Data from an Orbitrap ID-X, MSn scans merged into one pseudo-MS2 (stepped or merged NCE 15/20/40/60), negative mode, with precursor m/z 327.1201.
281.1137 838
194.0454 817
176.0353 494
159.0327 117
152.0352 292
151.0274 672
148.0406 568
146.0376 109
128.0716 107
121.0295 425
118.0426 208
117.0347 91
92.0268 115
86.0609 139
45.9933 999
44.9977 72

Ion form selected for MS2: [M+HCOO]-. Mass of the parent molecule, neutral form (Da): 282.1216. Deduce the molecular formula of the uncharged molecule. C13H18N2O5. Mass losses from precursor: CH2O2 (formic acid from the adduct) to 281.1137. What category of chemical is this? Benzenoids / Benzene and substituted derivatives. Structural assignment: CC(C)C(=O)NC(CO)C(O)c1ccc([N+](=O)[O-])cc1. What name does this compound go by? Corynecin III.
